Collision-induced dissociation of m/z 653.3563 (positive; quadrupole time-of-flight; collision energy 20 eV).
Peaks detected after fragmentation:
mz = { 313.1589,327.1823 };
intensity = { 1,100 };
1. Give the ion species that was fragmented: [2M+H]+
2. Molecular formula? C18H22N4O2
3. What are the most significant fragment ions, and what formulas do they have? 327.1823 C18H23N4O2+
4. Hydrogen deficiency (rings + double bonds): 10
